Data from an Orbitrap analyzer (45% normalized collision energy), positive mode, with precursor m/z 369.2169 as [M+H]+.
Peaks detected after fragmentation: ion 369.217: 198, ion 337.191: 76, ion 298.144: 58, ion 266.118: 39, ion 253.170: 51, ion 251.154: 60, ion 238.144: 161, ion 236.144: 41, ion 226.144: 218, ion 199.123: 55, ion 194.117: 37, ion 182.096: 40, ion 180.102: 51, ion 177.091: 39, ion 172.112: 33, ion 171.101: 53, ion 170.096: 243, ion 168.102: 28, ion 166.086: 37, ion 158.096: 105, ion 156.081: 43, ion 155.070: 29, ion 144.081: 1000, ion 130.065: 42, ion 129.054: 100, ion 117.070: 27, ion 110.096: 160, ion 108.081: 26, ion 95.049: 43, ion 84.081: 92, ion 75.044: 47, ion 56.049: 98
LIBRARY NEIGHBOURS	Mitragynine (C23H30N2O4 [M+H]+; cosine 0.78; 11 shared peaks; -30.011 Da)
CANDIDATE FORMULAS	C20H30F2N2S (-0.4 ppm), C22H28N2O3 (-1.0 ppm), C14H30ClFN6O2 (-1.8 ppm), C15H25FN8O2 (+3.2 ppm), C16H33ClN2O5 (+5.0 ppm); 21 CHNOPSFCl formulas within 5 ppm
FORMULA	C22H28N2O3
CLASS	Alkaloids and derivatives > Corynanthean-type alkaloids
NP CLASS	Alkaloids > Tryptophan alkaloids
SMILES	CCC1CN2CCc3c([nH]c4ccccc34)C2CC1C(=COC)C(=O)OC
NAME	Hirsutine
MAIN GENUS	Uncaria
